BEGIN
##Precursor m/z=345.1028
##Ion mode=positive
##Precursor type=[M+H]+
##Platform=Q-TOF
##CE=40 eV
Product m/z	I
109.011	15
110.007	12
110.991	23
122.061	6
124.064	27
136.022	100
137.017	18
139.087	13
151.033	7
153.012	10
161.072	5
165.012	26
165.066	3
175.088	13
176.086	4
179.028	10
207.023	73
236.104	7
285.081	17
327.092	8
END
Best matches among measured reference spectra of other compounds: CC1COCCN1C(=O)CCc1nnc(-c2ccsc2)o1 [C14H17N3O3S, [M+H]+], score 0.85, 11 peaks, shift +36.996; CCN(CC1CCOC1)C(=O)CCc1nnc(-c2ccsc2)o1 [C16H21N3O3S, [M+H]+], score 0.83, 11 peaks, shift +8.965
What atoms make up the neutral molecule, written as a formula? C16H16N4O3S
Top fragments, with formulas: 207.023 C9H7N2O2S+, 165.012 C7H5N2OS+, 124.064 C6H8N2O+
What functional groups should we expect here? amide; methoxy; pyridine; thiophene
Molecular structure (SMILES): COc1ccc(NC(=O)CCc2nnc(-c3ccsc3)o2)c(C)n1
